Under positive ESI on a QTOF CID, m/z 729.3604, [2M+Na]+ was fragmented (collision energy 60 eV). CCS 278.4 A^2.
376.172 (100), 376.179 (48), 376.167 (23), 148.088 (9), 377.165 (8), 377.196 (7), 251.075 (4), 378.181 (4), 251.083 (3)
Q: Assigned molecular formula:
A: C19H23N5O2
Q: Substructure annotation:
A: amide; benzene ring; pyrazole
Q: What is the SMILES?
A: CC(C)c1cccc(-n2cc(O)c(C(=O)NCCCn3cccn3)n2)c1
Q: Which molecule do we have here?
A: 4-hydroxy-1-[3-(propan-2-yl)phenyl]-N-[3-(1H-pyrazol-1-yl)propyl]-1H-pyrazole-3-carboxamide
